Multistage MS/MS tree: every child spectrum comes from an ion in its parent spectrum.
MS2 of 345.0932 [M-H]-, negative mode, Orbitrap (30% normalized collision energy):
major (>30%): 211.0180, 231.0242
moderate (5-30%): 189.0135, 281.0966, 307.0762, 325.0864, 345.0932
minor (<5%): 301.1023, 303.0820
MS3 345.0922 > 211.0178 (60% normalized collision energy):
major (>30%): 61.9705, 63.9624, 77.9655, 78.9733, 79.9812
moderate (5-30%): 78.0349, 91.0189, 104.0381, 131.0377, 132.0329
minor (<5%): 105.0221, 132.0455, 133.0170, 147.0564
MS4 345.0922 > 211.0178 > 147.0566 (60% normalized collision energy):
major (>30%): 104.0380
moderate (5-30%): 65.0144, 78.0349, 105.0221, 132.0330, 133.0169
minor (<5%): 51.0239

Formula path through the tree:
C14H18FN2O5S- -(C6H11FO2)-> C8H7N2O3S-
Q: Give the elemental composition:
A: C14H19FN2O5S
Q: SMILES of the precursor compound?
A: C(C)(=O)Nc1cc(S(=O)(=O)NC(C)(C)CCC(=O)O)ccc1F
